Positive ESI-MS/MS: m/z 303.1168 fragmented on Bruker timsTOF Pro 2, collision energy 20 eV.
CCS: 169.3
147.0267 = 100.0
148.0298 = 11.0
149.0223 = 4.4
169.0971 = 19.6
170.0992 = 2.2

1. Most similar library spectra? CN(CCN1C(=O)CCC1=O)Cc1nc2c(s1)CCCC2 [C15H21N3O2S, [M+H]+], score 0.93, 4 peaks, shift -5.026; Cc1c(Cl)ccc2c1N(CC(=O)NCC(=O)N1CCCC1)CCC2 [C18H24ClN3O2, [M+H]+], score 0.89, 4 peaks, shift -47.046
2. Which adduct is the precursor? [M+H]+
3. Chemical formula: C16H18N2O2S
4. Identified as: N-[(1-benzothiophen-3-yl)methyl]-N,1-dimethyl-5-oxopyrrolidine-3-carboxamide
5. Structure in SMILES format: CN1CC(C(=O)N(C)Cc2csc3ccccc23)CC1=O
